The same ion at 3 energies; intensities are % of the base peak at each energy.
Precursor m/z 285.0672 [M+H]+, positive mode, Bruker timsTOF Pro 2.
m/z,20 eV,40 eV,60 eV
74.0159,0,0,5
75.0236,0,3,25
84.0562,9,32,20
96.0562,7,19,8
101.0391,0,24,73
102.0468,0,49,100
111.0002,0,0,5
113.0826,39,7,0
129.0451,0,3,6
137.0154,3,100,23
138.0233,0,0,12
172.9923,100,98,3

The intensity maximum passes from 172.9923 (C8H7Cl2+) at low energy to 102.0468 (C8H6+) at high energy.
fragments: 172.9923 C8H7Cl2+; 138.0233 C8H7Cl+; 137.0154 C8H6Cl+; 113.0826 C4H9N4+; 102.0468 C8H6+; 101.0391 C8H5+; 96.0562 C4H6N3+; 84.0562 C3H6N3+
formula: C12H14Cl2N4
smiles: CC(NCc1ncnn1C)c1ccc(Cl)cc1Cl
